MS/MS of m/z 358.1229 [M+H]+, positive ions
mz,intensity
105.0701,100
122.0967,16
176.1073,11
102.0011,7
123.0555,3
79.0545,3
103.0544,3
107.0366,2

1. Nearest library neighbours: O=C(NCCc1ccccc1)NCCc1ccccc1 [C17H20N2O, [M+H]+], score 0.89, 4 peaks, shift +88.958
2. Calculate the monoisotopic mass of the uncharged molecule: 357.1147
3. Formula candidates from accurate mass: C15H26ClF2NS2 (-2.0 ppm), C18H19N3O3S (+2.6 ppm), C10H23N5O5S2 (+4.4 ppm), C14H19N3O8 (-4.5 ppm), C11H22ClFN5O3P (+6.6 ppm); 86 CHNOPSFCl formulas within 10 ppm
4. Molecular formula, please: C18H19N3O3S
5. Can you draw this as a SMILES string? Cc1occc1-c1nnc(SCCC(=O)NCCc2ccccc2)o1
6. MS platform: Bruker timsTOF Pro 2
7. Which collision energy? 40 eV
8. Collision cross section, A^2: 183.0
